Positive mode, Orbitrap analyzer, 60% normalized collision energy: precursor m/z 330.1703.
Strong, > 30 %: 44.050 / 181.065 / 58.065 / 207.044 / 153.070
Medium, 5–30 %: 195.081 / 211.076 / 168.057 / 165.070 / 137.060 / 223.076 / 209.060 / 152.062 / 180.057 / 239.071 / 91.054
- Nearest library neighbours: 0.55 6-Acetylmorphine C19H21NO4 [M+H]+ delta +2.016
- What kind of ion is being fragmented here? [M+H]+
- Candidate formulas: C19H23NO4 (+1.0 ppm), C14H26F3NO2S (-1.9 ppm), C9H21F2N7O4 (+2.2 ppm), C16H24FNO5 (-2.5 ppm); 17 CHNOPSFCl formulas within 5 ppm
- Molecular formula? C19H23NO4
- Which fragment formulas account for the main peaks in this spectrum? 211.076 C14H11O2+; 195.081 C14H11O+; 181.065 C13H9O+; 168.057 C12H8O+; 153.070 C12H9+; 137.060 C8H9O2+; 58.065 C3H8N+; 44.050 C2H6N+
- Any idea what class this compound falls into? Alkaloids and derivatives / Morphinans
- Does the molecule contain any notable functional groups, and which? ketone, phenol, methoxy, tertiary amine, benzene ring, piperidine
- Which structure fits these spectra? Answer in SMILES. COC1=CC2C3Cc4ccc(OC)c(O)c4C2(CCN3C)CC1=O
- Title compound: Sinomenine
- Associated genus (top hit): Sinomenium
